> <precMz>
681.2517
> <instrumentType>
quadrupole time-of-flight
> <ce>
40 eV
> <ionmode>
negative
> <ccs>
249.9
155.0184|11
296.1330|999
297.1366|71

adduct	[2M-H]-
formula	C16H23NO5S
smiles	CCC(C)(C)OC1CN(S(=O)(=O)c2cccc(CC(=O)O)c2)C1
name	2-[3-({3-[(2-methylbutan-2-yl)oxy]azetidin-1-yl}sulfonyl)phenyl]acetic acid
